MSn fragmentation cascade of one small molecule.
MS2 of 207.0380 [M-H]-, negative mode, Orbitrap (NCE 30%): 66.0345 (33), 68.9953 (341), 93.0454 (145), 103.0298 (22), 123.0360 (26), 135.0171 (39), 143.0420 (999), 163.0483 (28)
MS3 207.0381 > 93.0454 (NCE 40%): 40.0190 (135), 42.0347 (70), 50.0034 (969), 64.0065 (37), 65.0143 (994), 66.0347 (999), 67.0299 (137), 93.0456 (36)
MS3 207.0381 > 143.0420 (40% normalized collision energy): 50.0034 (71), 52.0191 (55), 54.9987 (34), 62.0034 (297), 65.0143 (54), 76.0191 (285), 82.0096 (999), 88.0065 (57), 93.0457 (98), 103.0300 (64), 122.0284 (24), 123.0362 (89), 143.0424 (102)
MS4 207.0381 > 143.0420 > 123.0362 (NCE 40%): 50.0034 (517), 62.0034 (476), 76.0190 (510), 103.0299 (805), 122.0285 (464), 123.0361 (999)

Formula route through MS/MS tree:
C7H6F3N2O2- -(C2HF3O2)-> C5H5N2-
C7H6F3N2O2- -(CHFO2)-> C6H5F2N2- -(FH)-> C6H4FN2-
{"formula": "C7H7F3N2O2", "smiles": "CC(C(=O)O)n1ccc(C(F)(F)F)n1"}
